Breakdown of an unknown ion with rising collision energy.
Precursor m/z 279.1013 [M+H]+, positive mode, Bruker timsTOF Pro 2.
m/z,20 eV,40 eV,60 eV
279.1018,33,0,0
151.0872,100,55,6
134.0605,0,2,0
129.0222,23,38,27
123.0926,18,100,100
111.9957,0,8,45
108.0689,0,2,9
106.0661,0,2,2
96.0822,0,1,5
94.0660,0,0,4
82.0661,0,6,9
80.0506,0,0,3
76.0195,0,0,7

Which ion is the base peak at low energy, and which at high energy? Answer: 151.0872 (C8H11N2O+) and 123.0926 (C7H11N2+), respectively.
{"formula": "C13H15ClN4O", "smiles": "Cc1nn(C)c(C)c1CC(=O)Nc1cc(Cl)ccn1", "name": "N-(4-chloropyridin-2-yl)-2-(1,3,5-trimethyl-1H-pyrazol-4-yl)acetamide"}
